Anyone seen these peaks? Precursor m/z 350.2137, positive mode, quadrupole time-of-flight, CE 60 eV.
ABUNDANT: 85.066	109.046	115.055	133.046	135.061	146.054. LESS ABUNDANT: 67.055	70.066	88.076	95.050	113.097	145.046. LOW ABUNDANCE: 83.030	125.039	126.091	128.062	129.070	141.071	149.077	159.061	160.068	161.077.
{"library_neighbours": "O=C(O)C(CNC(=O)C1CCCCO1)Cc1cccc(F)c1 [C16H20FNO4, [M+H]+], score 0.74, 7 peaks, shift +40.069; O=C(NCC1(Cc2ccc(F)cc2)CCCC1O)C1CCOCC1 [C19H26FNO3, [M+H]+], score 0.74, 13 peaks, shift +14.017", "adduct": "[M+H]+", "formula": "C20H28FNO3", "fragments": "146.054 C10H7F+, 135.061 C9H8F+, 133.046 C9H6F+, 109.046 C7H6F+, 85.066 C5H9O+", "smiles": "CCOC1(C(=O)N(C)C2CCOC(c3ccc(F)cc3)C2)CCCC1", "name": "1-ethoxy-N-[2-(4-fluorophenyl)oxan-4-yl]-N-methylcyclopentane-1-carboxamide"}
